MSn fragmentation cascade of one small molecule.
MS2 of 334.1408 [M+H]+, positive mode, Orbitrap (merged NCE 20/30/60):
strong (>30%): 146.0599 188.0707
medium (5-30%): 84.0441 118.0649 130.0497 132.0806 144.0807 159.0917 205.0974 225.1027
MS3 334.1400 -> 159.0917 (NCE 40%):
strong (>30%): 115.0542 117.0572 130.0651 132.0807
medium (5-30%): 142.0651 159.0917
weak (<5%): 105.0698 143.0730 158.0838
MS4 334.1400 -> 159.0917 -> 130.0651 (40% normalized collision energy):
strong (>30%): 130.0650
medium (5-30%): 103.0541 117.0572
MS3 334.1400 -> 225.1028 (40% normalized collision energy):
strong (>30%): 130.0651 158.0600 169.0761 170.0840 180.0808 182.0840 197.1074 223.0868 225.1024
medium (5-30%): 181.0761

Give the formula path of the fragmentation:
C16H20N3O5+ -(C6H9NO5)-> C10H11N2+ -(CH3N)-> C9H8N+
C16H20N3O5+ -(C2H7NO4)-> C14H13N2O+
FORMULA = C16H19N3O5
CLASS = Amino acids, peptides, and analogues
SMILES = NC(CCC(=O)NC(Cc1c[nH]c2ccccc12)C(=O)O)C(=O)O
NAME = Bestim
